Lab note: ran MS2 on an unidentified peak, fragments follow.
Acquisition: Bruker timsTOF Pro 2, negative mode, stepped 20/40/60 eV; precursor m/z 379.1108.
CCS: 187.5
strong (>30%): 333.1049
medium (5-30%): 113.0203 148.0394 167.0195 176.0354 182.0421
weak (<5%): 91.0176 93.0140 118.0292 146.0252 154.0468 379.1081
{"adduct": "[M+HCOO]-", "neutral_mass": "334.1129", "precursor_ion": "C18H17F2N2O5-", "fragments": "333.1049 C17H15F2N2O3-; 182.0421 C9H6F2NO-; 176.0354 C9H6NO3-; 167.0195 C8H3F2NO-; 148.0394 C8H6NO2-", "neutral_losses": "CH2O2 (formic acid from the adduct) to 333.1049", "formula": "C17H16F2N2O3", "rdbe": "10", "groups": "urea, benzene ring, aryl fluoride", "name": "3-[(1,3-dioxaindan-5-yl)methyl]-1-[1-(3,4-difluorophenyl)ethyl]urea", "smiles": "CC(NC(=O)NCc1ccc2c(c1)OCO2)c1ccc(F)c(F)c1"}
